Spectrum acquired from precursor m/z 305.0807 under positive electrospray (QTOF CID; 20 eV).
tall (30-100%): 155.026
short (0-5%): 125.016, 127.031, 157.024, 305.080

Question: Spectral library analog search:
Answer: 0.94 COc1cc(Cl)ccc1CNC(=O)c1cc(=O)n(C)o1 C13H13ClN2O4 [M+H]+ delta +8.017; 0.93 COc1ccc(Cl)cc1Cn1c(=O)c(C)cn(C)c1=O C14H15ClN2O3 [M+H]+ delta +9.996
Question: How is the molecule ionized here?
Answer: [M+H]+
Question: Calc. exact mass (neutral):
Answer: 304.0727
Question: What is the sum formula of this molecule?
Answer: C14H13ClN4O2
Question: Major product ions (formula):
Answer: 155.026 C8H8ClO+; 125.016 C7H6Cl+
Question: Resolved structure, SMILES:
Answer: COc1cccc(Cl)c1Cn1cnc2c(cnn2C)c1=O
